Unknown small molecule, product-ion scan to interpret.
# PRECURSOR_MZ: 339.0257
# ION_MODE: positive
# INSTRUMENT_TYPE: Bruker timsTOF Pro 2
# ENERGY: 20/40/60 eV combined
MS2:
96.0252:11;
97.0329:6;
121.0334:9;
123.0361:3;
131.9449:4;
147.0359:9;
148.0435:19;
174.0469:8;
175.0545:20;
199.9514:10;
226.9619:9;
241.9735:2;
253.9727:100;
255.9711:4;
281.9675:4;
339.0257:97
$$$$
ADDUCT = [M+H]+
FORMULA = C13H12BrFN4O
SMILES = O=C(Cn1cc(Br)c(-c2ccc(F)cn2)n1)NC1CC1
